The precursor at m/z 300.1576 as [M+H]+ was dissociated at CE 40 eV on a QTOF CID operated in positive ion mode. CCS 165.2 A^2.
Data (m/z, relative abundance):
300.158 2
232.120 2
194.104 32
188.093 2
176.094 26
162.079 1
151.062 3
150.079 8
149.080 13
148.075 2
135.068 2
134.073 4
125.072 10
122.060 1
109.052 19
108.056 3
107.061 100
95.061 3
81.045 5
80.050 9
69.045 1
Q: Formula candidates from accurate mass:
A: C14H17N7O (+2.9 ppm), C10H22FN3O6 (+3.5 ppm), C16H23F2NS (-5.4 ppm), C13H27ClFNOS (+5.8 ppm), C9H17F4N7 (+7.2 ppm); 29 CHNOPSFCl formulas within 10 ppm
Q: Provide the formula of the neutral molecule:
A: C14H17N7O
Q: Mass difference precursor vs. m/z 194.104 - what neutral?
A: C6H6N2
Q: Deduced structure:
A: Cc1cc(N2CCOC(Cn3cccn3)C2)n2ncnc2n1
